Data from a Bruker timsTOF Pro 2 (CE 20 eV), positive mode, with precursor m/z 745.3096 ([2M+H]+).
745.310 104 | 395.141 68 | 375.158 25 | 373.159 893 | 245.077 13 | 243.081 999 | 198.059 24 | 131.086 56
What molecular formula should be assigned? C20H24N2O3S. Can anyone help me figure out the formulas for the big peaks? 131.086 C10H11+. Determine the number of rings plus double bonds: 10. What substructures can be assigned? amide, sulfone, aniline nitrogen, benzene ring. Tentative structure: c1c(S(C)(=O)=O)ccc(C)c1NCC(=O)NC1CCCc2ccccc21.
